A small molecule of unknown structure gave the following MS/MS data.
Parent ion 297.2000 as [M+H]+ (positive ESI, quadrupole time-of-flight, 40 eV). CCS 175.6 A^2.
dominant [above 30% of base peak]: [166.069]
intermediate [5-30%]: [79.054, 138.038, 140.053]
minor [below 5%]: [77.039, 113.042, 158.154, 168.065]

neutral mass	296.1922
precursor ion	C16H29N2OS+
formula	C16H28N2OS
rdbe	4
smiles	CC(C)CCC(CO)NC(C)c1nc2c(s1)CCCC2
